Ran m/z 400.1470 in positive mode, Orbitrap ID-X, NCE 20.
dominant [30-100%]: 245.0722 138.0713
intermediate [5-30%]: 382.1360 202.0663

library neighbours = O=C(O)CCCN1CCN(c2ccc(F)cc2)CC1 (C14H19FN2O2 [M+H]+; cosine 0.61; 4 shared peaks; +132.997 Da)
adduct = [M+H]+
candidate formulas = C21H19F2N3O3 (+0.7 ppm), C11H17F4N9O3 (+1.7 ppm), C16H20ClF2N7O (+2.8 ppm); 65 CHNOPSFCl formulas within 5 ppm
formula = C21H19F2N3O3
smiles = O=C(NCc1ccc(Oc2cccnc2)c(F)c1)NCC(O)c1ccc(F)cc1
